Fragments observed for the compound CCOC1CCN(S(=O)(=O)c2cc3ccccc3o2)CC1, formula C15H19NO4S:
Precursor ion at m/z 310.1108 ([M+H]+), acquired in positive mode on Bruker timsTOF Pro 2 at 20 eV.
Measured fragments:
STRONG (30-100%): 310.112 [C15H20NO4S+] / 264.070 [C13H14NO3S+] / 210.023 [C9H8NO3S+]
MEDIUM (5-30%): 180.996 [C8H5O3S+] / 200.107 / 85.089 [C5H11N+] / 100.076 [C5H10NO+] / 128.107 [C7H14NO+] / 84.081 [C5H10N+] / 82.065 [C5H8N+] / 133.029
WEAK (0-5%): 164.038 [C5H10NO3S+] / 146.061 / 212.018 / 246.149 / 182.992
Ion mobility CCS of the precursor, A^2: 168.8
